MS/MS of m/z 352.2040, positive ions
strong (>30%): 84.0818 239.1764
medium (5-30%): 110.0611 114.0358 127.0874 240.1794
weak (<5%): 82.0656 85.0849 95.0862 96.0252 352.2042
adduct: [M+H]+
candidate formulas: C18H26FN3O3 (+2.6 ppm), C10H25N9O5 (-3.3 ppm), C12H27FN7O2P (+5.5 ppm), C11H23F2N9O2 (+7.0 ppm), C16H26ClN7 (+8.3 ppm); 33 CHNOPSFCl formulas within 10 ppm
formula: C18H26FN3O3
diagnostic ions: 84.0818 = tetrahydropyridinium (piperidine type)
groups: urea; pyridine; piperidine; aryl fluoride
smiles: CCC1CC(NC(=O)N2CCC(Oc3ncccc3F)CC2)CCO1
instrument: Bruker timsTOF Pro 2
collision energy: 20/40/60 eV combined
ccs: 184.6
